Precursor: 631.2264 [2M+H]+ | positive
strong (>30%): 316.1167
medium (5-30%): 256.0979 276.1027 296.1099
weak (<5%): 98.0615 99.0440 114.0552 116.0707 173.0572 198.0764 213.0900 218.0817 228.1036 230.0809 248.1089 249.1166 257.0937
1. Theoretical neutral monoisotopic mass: 315.1082
2. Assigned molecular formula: C15H16F3NO3
3. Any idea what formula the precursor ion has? C30H33F6N2O6+
4. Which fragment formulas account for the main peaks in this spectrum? 276.1027 C15H15FNO3+, 114.0552 C5H8NO2+, 98.0615 C5H8NO+
5. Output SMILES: O=C(CCc1cccc(C(F)(F)F)c1)NC1CC(C(=O)O)C1
6. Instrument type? Bruker timsTOF Pro 2
7. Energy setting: 40 eV
8. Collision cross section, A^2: 231.7
